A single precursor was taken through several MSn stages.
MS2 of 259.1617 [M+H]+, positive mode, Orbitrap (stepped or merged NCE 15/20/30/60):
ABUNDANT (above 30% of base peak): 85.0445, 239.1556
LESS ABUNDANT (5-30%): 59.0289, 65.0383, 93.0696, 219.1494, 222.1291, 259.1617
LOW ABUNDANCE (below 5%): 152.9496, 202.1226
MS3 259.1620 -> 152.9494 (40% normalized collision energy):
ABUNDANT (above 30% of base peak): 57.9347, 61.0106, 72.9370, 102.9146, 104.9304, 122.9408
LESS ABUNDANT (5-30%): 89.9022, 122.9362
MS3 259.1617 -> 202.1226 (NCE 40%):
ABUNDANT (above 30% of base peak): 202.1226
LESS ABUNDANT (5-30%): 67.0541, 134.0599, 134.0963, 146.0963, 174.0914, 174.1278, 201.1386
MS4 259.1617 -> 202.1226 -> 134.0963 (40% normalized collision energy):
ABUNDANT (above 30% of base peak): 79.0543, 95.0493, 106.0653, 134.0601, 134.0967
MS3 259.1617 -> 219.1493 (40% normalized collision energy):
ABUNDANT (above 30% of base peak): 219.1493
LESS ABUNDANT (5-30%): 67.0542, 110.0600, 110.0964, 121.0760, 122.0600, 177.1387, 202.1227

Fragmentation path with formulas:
C13H21F2N2O+ -(F2H5N)-> C13H16NO+
C13H21F2N2O+ -(F2H2)-> C13H19N2O+
Give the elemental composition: C13H20F2N2O. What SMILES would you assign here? CC(F)(F)C1(C(=O)N2CC3CCCC3(N)C2)CC1.
